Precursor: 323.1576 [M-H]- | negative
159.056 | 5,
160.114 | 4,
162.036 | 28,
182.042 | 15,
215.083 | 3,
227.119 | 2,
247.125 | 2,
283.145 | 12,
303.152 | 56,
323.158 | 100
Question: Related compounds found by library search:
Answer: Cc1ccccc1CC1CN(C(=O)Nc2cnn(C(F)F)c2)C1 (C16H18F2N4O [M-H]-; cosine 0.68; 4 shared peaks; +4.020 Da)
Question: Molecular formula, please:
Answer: C17H22F2N2O2
Question: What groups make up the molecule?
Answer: alcohol, urea, benzene ring, piperidine
Question: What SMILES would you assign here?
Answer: O=C(NC(c1ccccc1)C(F)F)N1CCC(O)CC12CCC2
Question: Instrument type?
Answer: Bruker timsTOF Pro 2
Question: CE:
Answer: 20 eV
Question: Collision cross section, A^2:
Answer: 174.3
